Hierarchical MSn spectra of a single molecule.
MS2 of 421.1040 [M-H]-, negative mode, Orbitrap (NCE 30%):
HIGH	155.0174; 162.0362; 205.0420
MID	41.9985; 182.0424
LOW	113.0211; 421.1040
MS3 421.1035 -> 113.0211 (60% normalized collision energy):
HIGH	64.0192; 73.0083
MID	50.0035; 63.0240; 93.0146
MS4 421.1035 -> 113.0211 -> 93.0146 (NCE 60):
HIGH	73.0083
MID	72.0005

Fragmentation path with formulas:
C20H19F2N2O4S- -(C14H16N2O4S)-> C6H3F2- -(FH)-> C6H2F-
Formula: C20H20F2N2O4S. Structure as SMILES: Cc1ccc(S(=O)(=O)CCCN2C(=O)NC(C)(c3ccc(F)cc3F)C2=O)cc1.
